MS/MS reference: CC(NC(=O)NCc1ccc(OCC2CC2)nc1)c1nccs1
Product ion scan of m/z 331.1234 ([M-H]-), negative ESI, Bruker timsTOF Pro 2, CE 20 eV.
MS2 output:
m/z 258.126 100 | 331.124 67 | 246.123 23 | 203.083 21 | 83.991 17 | 203.093 5 | 148.077 5 | 220.113 4 | 96.031 4 | 175.086 3 | 247.155 3 | 259.125 2.
CCS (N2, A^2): 187.7
